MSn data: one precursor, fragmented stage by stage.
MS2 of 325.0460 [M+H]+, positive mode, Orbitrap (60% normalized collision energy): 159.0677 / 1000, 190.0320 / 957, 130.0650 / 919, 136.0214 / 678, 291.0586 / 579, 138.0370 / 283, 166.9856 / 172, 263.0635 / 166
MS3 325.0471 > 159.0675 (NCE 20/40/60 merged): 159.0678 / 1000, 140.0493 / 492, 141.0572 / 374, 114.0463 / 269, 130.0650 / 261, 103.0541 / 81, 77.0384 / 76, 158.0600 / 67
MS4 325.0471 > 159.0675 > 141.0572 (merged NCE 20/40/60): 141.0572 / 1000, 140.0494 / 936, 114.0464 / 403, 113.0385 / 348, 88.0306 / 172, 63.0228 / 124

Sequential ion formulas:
C17H13N2OS2+ -(C7H4NS2)-> C10H9NO+ -(H2O)-> C10H7N+
{"formula": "C17H12N2OS2", "smiles": "c12ccccc1sc(SCc1cc(=O)[nH]c3ccccc13)n2"}
